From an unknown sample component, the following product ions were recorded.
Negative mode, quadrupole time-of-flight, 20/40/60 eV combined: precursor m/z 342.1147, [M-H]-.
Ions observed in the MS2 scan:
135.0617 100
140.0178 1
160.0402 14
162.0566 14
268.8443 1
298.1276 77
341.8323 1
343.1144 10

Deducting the [M-H]- adduct from the precursor gives 342.1147 + 1.0073 = 343.1220 Da.
Mass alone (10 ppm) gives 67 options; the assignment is C19H18FNO4, error 0.0 ppm, RDBE 11.
Fragment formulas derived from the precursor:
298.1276 C18H17FNO2-, loss of carbon dioxide (CO2)
160.0402 C9H6NO2-, loss of C10H11FO2
135.0617 C9H8F-, loss of C10H9NO4
Which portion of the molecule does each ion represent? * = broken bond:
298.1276 *c1ccc(CNC(=O)C2(c3cccc(F)c3)CC2)cc1OC
135.0617 *C1(c2cccc(F)c2)CC1
Conclusion: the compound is c1(C(=O)O)ccc(CNC(=O)C2(c3cccc(F)c3)CC2)cc1OC, formula C19H18FNO4.
